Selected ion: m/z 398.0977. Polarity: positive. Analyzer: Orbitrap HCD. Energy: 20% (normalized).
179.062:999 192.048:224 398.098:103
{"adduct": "[M+H-H2O]+", "candidate_formulas": "C22H22ClNO3S (+0.2 ppm), C12H22F4NO8P (-2.2 ppm), C14H19FN7O3PS (+4.4 ppm); 103 CHNOPSFCl formulas within 5 ppm", "formula": "C22H22ClNO3S", "fragments": "192.048 C10H10NOS+, 179.062 C11H12Cl+", "smiles": "O=C(NCC(O)(c1ccsc1)c1ccco1)C1(c2ccc(Cl)cc2)CCCC1"}
